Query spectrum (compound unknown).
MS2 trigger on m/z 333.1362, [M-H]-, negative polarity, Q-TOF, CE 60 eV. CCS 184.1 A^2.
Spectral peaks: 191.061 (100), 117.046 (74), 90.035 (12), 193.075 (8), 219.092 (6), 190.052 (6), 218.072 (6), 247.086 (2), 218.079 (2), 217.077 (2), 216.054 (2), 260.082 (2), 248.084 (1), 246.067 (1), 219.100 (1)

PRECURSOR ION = C19H17N4O2-
FORMULA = C19H18N4O2
GROUPS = amide, lactam, aniline nitrogen, nitrile, benzene ring, piperazine
NAME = 4-{[3-(2-methyl-3-oxopiperazine-1-carbonyl)phenyl]amino}benzonitrile
SMILES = c1(C(=O)N2CCNC(=O)C2C)cccc(Nc2ccc(C#N)cc2)c1
